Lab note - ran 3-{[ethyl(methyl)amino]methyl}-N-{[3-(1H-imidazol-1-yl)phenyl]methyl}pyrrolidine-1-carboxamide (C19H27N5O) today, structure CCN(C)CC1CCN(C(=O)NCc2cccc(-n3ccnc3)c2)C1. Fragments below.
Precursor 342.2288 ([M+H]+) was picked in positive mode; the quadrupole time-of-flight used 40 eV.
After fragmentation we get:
picco 72.081 int. 548 C4H10N+
picco 84.081 int. 100 C5H10N+
picco 112.076 int. 29 C6H10NO+
picco 143.155 int. 49 C8H19N2+
picco 157.077 int. 66 C10H9N2+
picco 158.084 int. 51 C10H10N2+
picco 169.134 int. 325 C9H17N2O+
picco 200.083 int. 999 C11H10N3O+
CCS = 176.4
